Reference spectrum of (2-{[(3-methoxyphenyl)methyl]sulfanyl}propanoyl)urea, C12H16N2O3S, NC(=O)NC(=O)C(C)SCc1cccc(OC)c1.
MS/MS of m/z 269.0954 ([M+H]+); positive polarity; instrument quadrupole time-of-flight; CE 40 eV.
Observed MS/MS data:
strong (>30%): 121.0658 [C8H9O+] 91.0547 [C7H7+]
medium (5-30%): 77.0395 [C6H5+]
weak (<5%): 106.0423 [C7H6O+] 78.0470 [C6H6+]
